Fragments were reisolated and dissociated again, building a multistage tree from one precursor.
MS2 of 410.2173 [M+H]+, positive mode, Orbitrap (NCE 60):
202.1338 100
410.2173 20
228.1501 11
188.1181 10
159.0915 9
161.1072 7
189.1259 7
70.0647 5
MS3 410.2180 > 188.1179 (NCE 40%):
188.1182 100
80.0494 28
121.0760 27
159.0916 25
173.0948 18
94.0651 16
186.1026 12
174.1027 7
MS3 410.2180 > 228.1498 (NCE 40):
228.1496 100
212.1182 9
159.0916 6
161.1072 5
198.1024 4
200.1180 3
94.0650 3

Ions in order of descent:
C20H27F3N5O+ -(C9H13F3N2O)-> C11H14N3+
C20H27F3N5O+ -(C6H9F3N2O)-> C14H18N3+
Q: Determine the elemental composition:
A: C20H26F3N5O
Q: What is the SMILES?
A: C1CN(c2nc(C3CC3)nc3c2CCC3)CCN1C1CCN(CC(F)(F)F)C1=O
